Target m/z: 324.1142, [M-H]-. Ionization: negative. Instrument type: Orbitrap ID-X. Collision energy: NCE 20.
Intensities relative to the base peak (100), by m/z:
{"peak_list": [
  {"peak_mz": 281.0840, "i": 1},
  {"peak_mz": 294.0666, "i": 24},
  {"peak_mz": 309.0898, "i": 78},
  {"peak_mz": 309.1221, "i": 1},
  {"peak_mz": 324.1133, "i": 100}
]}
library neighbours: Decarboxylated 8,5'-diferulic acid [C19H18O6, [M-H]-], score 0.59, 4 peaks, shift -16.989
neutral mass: 325.1227
formula: C18H16FN3O2
fragments: 309.0898 C17H12FN3O2-; 294.0666 C16H9FN3O2-
class: Anisoles
smiles: COc1cc2c(cc1OC)-c1[nH]nc(Nc3cccc(F)c3)c1C2
